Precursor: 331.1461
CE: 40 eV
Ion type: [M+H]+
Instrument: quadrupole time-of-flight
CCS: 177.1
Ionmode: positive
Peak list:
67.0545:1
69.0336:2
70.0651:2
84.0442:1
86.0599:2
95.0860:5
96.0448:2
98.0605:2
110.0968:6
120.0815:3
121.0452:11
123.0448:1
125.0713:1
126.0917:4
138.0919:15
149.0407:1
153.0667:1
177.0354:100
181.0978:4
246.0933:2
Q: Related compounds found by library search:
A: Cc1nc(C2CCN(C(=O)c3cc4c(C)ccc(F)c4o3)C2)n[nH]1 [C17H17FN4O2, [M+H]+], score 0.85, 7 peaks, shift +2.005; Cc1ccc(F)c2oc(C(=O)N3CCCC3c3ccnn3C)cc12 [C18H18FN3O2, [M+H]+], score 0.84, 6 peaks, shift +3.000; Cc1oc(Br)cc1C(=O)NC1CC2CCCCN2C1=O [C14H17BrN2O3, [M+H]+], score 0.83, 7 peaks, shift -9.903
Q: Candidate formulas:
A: C12H25Cl2FN4O (-0.4 ppm), C16H24FO4P (-2.4 ppm), C18H19FN2O3 (+2.6 ppm), C13H19F5N2O2 (+6.5 ppm), C12H28Cl2N4S (-7.1 ppm); 61 CHNOPSFCl formulas within 10 ppm
Q: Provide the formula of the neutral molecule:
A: C18H19FN2O3
Q: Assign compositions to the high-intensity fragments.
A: 177.0354 C10H6FO2+, 126.0917 C7H12NO+, 121.0452 C8H6F+, 110.0968 C7H12N+, 95.0860 C7H11+
Q: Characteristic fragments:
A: 70.0651 = pyrrolinium (proline/pyrrolidine immonium)
Q: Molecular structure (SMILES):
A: Cc1ccc(F)c2oc(C(=O)N3CCC(N4CCCC4=O)C3)cc12
